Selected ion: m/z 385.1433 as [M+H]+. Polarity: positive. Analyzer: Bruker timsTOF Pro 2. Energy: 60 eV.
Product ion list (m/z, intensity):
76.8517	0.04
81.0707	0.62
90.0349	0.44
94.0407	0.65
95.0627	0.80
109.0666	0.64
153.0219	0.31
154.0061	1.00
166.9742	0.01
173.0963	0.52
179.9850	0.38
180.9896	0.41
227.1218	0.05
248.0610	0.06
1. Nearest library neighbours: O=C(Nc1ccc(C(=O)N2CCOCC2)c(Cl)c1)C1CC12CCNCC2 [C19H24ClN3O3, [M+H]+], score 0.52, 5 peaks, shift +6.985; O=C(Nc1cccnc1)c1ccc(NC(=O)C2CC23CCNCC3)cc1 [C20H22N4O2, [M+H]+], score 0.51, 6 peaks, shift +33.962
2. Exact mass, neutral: 384.1353
3. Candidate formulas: C15H18F2N6O4 (+0.7 ppm), C20H21ClN4O2 (+1.9 ppm), C11H22F5N4O3P (+2.7 ppm), C22H21FO5 (-3.3 ppm); 128 CHNOPSFCl formulas within 10 ppm
4. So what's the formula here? C20H21ClN4O2
5. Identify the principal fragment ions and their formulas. 248.0610 C12H11ClN3O+; 179.9850 C8H3ClNO2+; 154.0061 C7H5ClNO+; 153.0219 C7H6ClN2+; 109.0666 C7H9O+; 90.0349 C6H4N+; 81.0707 C6H9+
6. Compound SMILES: O=C(Nc1cccnc1)c1ccc(NC(=O)C2CC23CCNCC3)cc1Cl
